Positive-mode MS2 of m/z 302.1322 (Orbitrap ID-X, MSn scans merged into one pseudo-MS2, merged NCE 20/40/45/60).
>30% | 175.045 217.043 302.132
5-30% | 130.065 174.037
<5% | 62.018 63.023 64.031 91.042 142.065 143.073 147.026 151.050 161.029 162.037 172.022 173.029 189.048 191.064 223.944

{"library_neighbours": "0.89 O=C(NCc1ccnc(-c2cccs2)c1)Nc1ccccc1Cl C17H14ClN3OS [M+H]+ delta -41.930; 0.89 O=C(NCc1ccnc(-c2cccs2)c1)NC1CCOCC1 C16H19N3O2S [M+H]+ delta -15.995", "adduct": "[M+H]+", "neutral_mass": "301.1249", "formula": "C16H19N3OS", "fragments": "217.043 C11H9N2OS+, 189.048 C10H9N2S+, 175.045 C10H9NS+, 174.037 C10H8NS+, 173.029 C10H7NS+", "rdbe": "9", "smiles": "O=C(NCc1ccnc(-c2ccsc2)c1)NC1CCCC1"}
